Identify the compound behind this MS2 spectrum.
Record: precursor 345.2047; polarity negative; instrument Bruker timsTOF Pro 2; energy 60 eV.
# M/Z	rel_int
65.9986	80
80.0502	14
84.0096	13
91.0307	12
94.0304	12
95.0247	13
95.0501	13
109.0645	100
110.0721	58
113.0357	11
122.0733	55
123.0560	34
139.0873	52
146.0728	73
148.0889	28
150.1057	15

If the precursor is [M-H]-, then M = 345.2047 + 1.0073 = 346.2120 Da.
The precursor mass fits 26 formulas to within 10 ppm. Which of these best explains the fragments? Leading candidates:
C17H26N6O2 +0.7 ppm, 100%
C14H27FN6O3 -2.6 ppm, 87%
C17H31FN2O2S +8.5 ppm, 100%
Result: C17H26N6O2 (+0.7 ppm, RDBE 8). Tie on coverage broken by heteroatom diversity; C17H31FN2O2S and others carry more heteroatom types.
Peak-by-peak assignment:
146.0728 C8H8N3-, loss of C9H17N3O2
139.0873 C7H11N2O-, loss of C10H14N4O
123.0560 C6H7N2O-, loss of C11H18N4O
122.0733 C6H8N3-, loss of C11H17N3O2
110.0721 C5H8N3-, loss of C12H17N3O2
109.0645 C7H9O-, loss of C10H16N6O
65.9986 C3NO-, loss of C14H25N5O
Fragment-to-structure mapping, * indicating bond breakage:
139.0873 *Nc1cc(C(C)(C)C)no1
65.9986 *c1cc(*)on1
Hit: N-(3-tert-butyl-1,2-oxazol-5-yl)-2-({2-ethyl-5H,6H,7H,8H-[1,2,4]triazolo[1,5-a]pyridin-6-yl}amino)acetamide, C17H26N6O2, CCc1nc2n(n1)CC(NCC(=O)Nc1cc(C(C)(C)C)no1)CC2
